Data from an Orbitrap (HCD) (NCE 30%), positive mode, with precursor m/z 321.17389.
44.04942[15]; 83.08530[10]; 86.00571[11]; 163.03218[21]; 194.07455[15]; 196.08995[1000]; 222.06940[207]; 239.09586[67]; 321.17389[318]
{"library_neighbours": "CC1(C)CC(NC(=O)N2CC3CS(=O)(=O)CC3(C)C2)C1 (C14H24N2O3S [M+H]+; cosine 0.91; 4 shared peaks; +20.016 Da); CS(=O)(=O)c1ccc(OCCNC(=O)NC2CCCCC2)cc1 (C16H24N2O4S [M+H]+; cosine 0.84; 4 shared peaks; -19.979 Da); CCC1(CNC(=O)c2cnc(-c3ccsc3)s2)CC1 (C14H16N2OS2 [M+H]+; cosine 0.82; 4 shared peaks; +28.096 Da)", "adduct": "[M+H]+", "candidate_formulas": "C16H24N4OS (-1.5 ppm), C18H25ClN2O (+3.3 ppm), C9H21FN10S (+3.4 ppm); 13 CHNOPSFCl formulas within 5 ppm", "formula": "C16H24N4OS", "smiles": "O=C(NC1CCCCC1)N1CC2CN(c3nccs3)CC2C1"}
